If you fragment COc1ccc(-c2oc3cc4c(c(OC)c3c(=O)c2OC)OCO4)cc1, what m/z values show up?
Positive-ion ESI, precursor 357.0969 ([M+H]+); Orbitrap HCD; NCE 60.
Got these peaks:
Major [above 30% of base peak]: 135.0439, 145.0647, 225.0549, 227.0704, 237.0548, 253.0495, 267.0652 [C16H11O4+], 268.0730 [C16H12O4+], 271.0604, 281.0447 [C16H9O5+], 296.0684 [C17H12O5+], 299.0556 [C16H11O6+], 313.0710 [C17H13O6+], 323.0553 [C18H11O6+], 341.0658 [C18H13O7+] | Moderate [5-30%]: 120.0204
